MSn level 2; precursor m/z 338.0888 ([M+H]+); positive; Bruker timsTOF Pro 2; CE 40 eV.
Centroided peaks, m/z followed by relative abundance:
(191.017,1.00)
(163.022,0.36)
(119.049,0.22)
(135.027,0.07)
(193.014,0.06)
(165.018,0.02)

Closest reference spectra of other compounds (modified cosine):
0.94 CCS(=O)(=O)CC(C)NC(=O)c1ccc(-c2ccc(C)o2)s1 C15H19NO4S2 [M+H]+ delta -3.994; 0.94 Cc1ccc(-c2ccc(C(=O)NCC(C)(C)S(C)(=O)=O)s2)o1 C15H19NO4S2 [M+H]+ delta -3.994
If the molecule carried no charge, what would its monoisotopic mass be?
337.0806
Formulas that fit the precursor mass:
C16H17ClFN3S (-0.2 ppm), C16H19NO3S2 (+2.6 ppm), C18H15ClF3N (-8.9 ppm), C13H21Cl2N3OS (+9.7 ppm); 80 CHNOPSFCl formulas within 10 ppm
Which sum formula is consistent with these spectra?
C16H19NO3S2
Functional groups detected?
amide, furan, thiophene
Best-matching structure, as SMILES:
Cc1ccc(-c2ccc(C(=O)N3CCS(=O)C(C)(C)C3)s2)o1
